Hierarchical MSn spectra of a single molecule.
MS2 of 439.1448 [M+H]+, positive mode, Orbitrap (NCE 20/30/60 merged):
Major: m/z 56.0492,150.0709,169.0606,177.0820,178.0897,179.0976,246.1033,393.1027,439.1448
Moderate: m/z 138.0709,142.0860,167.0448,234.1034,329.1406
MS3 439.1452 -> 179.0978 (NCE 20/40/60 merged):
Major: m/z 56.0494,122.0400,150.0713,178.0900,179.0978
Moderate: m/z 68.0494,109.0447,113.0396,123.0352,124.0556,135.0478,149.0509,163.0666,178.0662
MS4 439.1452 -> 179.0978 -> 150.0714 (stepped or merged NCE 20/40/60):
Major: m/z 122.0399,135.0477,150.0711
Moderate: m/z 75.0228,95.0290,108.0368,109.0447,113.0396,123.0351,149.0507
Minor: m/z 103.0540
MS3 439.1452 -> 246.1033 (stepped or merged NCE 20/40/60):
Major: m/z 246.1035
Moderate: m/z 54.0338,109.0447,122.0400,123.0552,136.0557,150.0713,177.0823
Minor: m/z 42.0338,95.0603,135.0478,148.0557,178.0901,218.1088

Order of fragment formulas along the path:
C19H24FN4O5S+ -(C9H12N2O5S)-> C10H12FN2+ -(CH3N)-> C9H9FN+
Determine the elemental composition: C19H23FN4O5S
Q: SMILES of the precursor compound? CCOC(=O)C1=CN(CC(=O)N2CCN(c3ccc(F)cc3)CC2)S(=O)(=O)N=C1C
